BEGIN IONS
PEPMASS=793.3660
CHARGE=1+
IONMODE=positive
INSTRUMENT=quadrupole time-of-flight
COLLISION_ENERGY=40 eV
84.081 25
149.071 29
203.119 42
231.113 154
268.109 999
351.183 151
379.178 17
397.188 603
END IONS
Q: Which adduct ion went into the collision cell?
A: [2M+H]+
Q: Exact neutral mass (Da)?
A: 396.1798
Q: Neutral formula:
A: C21H24N4O4
Q: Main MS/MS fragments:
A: 351.183 C20H23N4O2+, 268.109 C15H14N3O2+, 231.113 C13H15N2O2+, 203.119 C12H15N2O+
Q: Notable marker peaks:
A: 84.081 = tetrahydropyridinium (piperidine type)
Q: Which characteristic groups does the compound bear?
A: carboxylic acid; amide; benzene ring; piperidine; pyrazole
Q: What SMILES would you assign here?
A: Cn1nc(C(=O)Nc2cccc(C(=O)N3CCCCC3C(=O)O)c2)cc1C1CC1
